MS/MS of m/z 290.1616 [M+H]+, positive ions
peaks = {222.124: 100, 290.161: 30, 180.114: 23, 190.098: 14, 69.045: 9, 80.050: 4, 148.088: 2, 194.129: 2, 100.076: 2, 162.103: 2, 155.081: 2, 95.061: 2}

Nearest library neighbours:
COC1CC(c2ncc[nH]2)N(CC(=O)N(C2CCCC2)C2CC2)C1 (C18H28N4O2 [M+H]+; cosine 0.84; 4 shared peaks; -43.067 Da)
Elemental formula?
C14H19N5O2
Identify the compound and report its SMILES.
COC1CC(c2ncc[nH]2)N(Cc2nc(C3CC3)no2)C1
Substance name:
3-cyclopropyl-5-{[(2S,4R)-2-(1H-imidazol-2-yl)-4-methoxypyrrolidin-1-yl]methyl}-1,2,4-oxadiazole
Instrument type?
Bruker timsTOF Pro 2
Energy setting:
20 eV
CCS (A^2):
167.8
